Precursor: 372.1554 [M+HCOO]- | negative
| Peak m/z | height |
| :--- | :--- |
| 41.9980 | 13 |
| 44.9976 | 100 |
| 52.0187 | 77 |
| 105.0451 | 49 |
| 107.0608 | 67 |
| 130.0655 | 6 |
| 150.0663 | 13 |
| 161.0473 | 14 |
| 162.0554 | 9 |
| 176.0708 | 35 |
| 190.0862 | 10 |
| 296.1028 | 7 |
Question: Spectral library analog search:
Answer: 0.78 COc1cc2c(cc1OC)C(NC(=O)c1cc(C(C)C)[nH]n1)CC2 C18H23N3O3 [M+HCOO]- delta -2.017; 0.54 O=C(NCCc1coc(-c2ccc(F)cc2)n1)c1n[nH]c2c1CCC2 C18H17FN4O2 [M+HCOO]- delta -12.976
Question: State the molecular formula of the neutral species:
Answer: C18H21N3O3
Question: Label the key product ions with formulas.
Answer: 107.0608 C6H7N2-; 105.0451 C6H5N2-; 52.0187 C3H2N-
Question: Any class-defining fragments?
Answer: 41.9980 = cyanate
Question: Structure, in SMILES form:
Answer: COc1cc2c(cc1OC)C(NC(=O)c1n[nH]c3c1CCC3)CC2
Question: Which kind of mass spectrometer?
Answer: Orbitrap ID-X
Question: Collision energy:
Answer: NCE 60%
